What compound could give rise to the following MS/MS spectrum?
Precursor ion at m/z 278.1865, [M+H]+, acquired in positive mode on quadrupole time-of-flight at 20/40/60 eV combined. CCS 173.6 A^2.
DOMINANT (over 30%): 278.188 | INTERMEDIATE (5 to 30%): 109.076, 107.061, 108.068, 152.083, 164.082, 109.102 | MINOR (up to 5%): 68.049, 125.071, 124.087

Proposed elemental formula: C15H23N3O2
Which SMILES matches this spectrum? Cc1cc(C(=O)NCC2CCOC2C(C)C)nc(C)n1
